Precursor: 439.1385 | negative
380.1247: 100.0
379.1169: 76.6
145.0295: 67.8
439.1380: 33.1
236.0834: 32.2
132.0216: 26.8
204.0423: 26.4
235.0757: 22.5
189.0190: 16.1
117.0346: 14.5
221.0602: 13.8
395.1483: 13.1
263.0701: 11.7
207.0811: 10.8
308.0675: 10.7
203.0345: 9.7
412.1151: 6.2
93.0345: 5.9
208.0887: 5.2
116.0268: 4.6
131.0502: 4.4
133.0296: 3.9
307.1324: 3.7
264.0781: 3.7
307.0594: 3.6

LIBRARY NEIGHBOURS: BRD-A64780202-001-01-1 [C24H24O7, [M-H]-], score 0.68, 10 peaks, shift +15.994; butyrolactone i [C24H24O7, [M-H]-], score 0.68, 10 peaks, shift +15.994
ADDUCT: [M-H]-
CANDIDATE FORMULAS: C21H16N10O2 (0.0 ppm), C17H26F6O4S (+0.4 ppm), C24H24O8 (-3.0 ppm); 128 CHNOPSFCl formulas within 5 ppm
FORMULA: C24H24O8
FRAGMENTS: 380.1247 C22H20O6-, 379.1169 C22H19O6-, 145.0295 C9H5O2-
CLASS: Lipids and lipid-like molecules > Fatty Acyls > Fatty acid esters
NP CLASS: Shikimates and Phenylpropanoids / Lignans / Neolignans
NAME: Butyrolactone III
SMILES: COC(=O)C1(Cc2ccc(O)c(CC3OC3(C)C)c2)OC(=O)C(O)=C1c1ccc(O)cc1
INSTRUMENT: Orbitrap ID-X
COLLISION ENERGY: NCE 15/20/60 merged
